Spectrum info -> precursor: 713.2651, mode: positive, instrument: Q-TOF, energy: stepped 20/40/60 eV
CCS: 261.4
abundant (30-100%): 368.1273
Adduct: [2M+Na]+
Neutral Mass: 345.1376
Formula: C19H20FNO4
Fragments: 368.1273 C19H20FNNaO4+
